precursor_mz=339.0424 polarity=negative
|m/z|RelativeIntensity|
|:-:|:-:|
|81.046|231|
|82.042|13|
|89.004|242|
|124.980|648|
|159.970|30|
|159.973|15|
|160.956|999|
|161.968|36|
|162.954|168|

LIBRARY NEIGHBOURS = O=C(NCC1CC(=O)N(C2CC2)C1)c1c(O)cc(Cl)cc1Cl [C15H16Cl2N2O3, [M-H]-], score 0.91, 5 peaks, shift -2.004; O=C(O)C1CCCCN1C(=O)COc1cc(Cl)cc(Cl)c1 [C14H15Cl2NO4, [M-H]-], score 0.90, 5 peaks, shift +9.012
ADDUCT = [M-H]-
FORMULA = C14H14Cl2N4O2
PRECURSOR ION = C14H13Cl2N4O2-
FRAGMENTS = 160.956 C6H3Cl2O-; 124.980 C6H2ClO-; 89.004 C6HO-
SMILES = O=C(COc1cc(Cl)cc(Cl)c1)NCc1nncn1C1CC1
NAME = N-[(4-cyclopropyl-4H-1,2,4-triazol-3-yl)methyl]-2-(3,5-dichlorophenoxy)acetamide
INSTRUMENT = Bruker timsTOF Pro 2
COLLISION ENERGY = 60 eV
CCS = 174.9
